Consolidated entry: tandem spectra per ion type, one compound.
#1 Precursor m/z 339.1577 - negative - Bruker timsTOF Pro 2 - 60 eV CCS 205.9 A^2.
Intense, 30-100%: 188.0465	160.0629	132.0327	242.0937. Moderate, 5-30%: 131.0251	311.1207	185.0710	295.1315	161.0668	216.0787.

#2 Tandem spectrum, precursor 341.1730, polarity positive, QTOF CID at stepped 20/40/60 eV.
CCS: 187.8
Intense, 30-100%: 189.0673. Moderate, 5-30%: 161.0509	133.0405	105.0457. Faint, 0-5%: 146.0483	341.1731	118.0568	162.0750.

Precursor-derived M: 340.1650 from 339.1577 as [M-H]-, 340.1657 from 341.1730 as [M+H]+.
{"formula": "C17H20N6O2", "fragments": "from the [M+H]+ precursor, 189.0673 C10H9N2O2+, 133.0405 C7H5N2O+, 105.0457 C6H5N2+", "smiles": "CCn1c(=O)[nH]c2cc(C(=O)N3CCC(n4cncn4)CC3)ccc21"}
